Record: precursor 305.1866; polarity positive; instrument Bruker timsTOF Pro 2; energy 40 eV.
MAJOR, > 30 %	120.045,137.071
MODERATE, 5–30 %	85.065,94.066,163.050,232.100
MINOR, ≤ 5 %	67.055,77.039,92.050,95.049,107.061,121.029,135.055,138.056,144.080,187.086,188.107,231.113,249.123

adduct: [M+H]+
formula: C17H24N2O3
groups: amide, benzene ring
smiles: C(=O)(NC(C)(C)C)c1ccc(NC(=O)C2CCOCC2)cc1
